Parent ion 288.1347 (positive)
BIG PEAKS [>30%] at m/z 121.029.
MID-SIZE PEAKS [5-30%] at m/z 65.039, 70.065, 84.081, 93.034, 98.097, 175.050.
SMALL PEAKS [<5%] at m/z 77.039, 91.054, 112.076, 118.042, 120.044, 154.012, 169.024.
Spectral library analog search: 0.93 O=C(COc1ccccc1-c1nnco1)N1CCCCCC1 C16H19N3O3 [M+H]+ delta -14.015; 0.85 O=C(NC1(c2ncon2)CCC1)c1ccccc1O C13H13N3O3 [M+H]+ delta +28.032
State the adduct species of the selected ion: [M+H]+
Neutral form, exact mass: 287.1270
Candidate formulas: C15H17N3O3 (+1.5 ppm), C9H23Cl2N5O (-1.9 ppm), C12H18FN3O4 (-2.5 ppm), C9H18N7O2P (+5.1 ppm), C8H22N3O6P (+9.8 ppm); 28 CHNOPSFCl formulas within 10 ppm
What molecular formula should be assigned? C15H17N3O3
Give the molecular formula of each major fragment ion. 175.050 C9H7N2O2+, 98.097 C6H12N+, 93.034 C6H5O+, 84.081 C5H10N+, 70.065 C4H8N+
Diagnostic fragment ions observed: 84.081 = tetrahydropyridinium (piperidine type)
Rings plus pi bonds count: 9
Candidate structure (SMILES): c1ccc(OCC(=O)N2CCCCC2)c(-c2nnco2)c1
Annotated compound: 2-[2-(1,3,4-oxadiazol-2-yl)phenoxy]-1-(piperidin-1-yl)ethan-1-one
Instrument: Bruker timsTOF Pro 2
CE: 60 eV
CCS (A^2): 163.9
